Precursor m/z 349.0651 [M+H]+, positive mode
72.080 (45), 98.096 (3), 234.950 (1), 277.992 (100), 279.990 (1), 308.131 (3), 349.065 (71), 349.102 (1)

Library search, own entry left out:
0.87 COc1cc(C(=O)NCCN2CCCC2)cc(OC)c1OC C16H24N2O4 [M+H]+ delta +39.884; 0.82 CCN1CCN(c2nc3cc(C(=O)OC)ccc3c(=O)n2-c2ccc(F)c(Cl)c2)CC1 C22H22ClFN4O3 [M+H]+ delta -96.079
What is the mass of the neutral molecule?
348.0586
Provide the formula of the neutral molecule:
C15H17BrN4O
Report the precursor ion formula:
C15H18BrN4O+
Can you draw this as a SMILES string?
C1CCN(CCNC(=O)c2cc(Br)c3nccnc3c2)C1
MS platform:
Orbitrap ID-X
Which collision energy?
20% (normalized)
